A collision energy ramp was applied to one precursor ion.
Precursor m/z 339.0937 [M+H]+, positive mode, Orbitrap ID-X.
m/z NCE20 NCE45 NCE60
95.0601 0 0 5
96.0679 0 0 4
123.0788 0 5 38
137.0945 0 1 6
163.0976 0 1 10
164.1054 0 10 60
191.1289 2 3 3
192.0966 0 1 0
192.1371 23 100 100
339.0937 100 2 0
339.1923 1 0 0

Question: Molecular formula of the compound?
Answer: C14H18N4O2S2
Question: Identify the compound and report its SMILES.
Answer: s1cccc1S(=O)(=O)Nc1c(C)nc(N2CCCC2)nc1C
